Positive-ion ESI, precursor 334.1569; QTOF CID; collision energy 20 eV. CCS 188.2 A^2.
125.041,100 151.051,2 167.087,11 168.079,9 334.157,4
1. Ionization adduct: [M+H]+
2. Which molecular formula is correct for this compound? C17H20FN3O3
3. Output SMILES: Cc1nc(C(=O)NCc2ccc(OC(C)C)c(F)c2)c(=O)[nH]c1C
